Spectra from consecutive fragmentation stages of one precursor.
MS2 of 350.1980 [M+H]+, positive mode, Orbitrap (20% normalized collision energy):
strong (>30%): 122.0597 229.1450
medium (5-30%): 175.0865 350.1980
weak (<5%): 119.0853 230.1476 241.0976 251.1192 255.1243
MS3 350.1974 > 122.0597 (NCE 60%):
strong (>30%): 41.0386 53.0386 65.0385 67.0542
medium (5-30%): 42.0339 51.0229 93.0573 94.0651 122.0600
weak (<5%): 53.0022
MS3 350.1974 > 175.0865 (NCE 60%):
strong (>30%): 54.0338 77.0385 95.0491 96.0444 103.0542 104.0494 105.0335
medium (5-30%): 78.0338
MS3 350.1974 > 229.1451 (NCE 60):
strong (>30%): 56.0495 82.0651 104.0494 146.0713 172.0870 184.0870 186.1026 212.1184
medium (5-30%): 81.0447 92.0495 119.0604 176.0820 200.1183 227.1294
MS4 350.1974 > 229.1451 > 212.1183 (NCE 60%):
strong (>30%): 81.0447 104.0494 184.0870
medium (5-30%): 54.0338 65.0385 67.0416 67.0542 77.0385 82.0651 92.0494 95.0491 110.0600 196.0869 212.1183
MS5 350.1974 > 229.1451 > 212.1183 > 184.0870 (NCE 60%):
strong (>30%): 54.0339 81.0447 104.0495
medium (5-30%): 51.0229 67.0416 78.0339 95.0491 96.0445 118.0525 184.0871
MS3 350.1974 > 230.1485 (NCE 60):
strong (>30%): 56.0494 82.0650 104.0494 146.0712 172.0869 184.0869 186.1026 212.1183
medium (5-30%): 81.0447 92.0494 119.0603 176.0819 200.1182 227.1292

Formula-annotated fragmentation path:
C20H24N5O+ -(C13H16N4)-> C7H8NO+
C20H24N5O+ -(C10H13N3)-> C10H11N2O+
C20H24N5O+ -(C7H7NO)-> C13H17N4+ -(H3N)-> C13H14N3+ -(C2H4)-> C11H10N3+
What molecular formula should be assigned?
C20H23N5O
Translate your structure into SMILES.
Cc1cc(C(=O)N2CCC(c3nc(-c4ccccc4)n[nH]3)CC2)c(C)[nH]1
